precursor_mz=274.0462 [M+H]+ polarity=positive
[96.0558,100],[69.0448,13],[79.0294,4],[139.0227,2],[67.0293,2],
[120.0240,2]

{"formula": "C10H9F2N3O2S", "smiles": "Cn1ccc(NS(=O)(=O)c2ccc(F)cc2F)n1", "instrument": "Bruker timsTOF Pro 2", "collision_energy": "60 eV", "ccs": "152.6"}
